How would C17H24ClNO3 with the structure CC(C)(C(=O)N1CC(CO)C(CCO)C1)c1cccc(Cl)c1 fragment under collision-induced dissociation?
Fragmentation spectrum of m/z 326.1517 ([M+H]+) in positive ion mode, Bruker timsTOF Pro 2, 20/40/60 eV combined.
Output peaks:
**> 30 %** 125.016 [C7H6Cl+], 153.047 [C9H10Cl+], 326.153 [C17H25ClNO3+]
**5–30 %** 128.107 [C7H14NO+], 146.118 [C7H16NO2+]
**≤ 5 %** 89.039, 110.097 [C7H12N+], 308.142 [C17H23ClNO2+]
